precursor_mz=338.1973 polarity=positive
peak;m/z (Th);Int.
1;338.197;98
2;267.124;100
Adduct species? [M+H]+
Possible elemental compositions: C19H31NS2 (+0.7 ppm), C19H23N5O (-0.7 ppm), C16H24FN5O2 (-4.1 ppm); 11 CHNOPSFCl formulas within 5 ppm
What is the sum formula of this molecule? C19H23N5O
Report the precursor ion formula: C19H24N5O+
List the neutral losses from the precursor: C4H9N (pyrrolidine) to 267.124
Top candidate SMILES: Cc1nc(-c2cccnc2)nc2c1CCC(=O)N2CCN1CCCC1
What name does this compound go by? 4-METHYL-2-(PYRIDIN-3-YL)-8-[2-(PYRROLIDIN-1-YL)ETHYL]-5H,6H,7H,8H-PYRIDO[2,3-D]PYRIMIDIN-7-ONE
Which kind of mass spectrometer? Orbitrap ID-X
Which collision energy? 20% (normalized)
